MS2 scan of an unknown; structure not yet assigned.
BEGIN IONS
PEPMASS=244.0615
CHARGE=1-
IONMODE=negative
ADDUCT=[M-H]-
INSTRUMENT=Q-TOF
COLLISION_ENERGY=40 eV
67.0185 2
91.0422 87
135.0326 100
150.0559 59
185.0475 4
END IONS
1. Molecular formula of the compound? C13H11NO4
2. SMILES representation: COC(=O)c1ccc(NC(=O)c2ccoc2)cc1
3. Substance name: methyl 4-(furan-3-amido)benzoate
